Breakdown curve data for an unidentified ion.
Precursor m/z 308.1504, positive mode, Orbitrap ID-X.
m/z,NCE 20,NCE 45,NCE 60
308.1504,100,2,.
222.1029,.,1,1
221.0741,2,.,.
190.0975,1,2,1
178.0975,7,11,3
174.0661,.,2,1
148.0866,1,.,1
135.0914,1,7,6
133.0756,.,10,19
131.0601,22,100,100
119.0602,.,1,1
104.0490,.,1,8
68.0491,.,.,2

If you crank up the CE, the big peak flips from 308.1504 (C17H18N5O+) to 131.0601 (C8H7N2+).
Question: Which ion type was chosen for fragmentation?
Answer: [M+H]+
Question: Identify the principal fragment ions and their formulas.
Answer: 178.0975 C9H12N3O+, 133.0756 C8H9N2+, 131.0601 C8H7N2+
Question: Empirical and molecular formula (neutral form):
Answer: C17H17N5O
Question: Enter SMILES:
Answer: Cc1cc(C(=O)NCc2nc3ccccc3[nH]2)nc(C2CC2)n1
